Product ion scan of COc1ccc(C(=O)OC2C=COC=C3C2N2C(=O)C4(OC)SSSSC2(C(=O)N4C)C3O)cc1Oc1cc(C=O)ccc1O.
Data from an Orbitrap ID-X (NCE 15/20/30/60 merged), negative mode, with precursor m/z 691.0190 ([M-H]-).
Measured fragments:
57.9753 (6), 95.9164 (10, S3-), 136.0163 (26, C7H4O3-), 137.0241 (93, C7H5O3-), 151.0399 (28, C8H7O3-), 211.0394 (14), 287.0546 (100), 301.0701 (10)
